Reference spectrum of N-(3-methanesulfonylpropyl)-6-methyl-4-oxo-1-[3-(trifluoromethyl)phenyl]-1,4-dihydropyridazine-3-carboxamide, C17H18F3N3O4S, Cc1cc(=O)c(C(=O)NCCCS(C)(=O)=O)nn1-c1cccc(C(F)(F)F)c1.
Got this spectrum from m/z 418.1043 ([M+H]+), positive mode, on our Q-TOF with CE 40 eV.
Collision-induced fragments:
121.0323 59
227.0556 2
253.0593 100
268.0820 5
271.0686 3
280.0698 11
281.0553 20
299.0640 2
338.1105 4
418.1054 20
Ion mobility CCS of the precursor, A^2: 185.3
